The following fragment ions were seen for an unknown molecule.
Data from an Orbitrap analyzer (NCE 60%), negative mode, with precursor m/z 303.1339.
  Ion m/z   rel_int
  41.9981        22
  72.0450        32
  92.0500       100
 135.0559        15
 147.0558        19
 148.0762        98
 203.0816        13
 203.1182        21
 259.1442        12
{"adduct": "[M-H]-", "formula": "C16H20N2O4", "smiles": "CCC(=O)Nc1cccc(C(=O)N2CCCC(C(=O)O)C2)c1"}
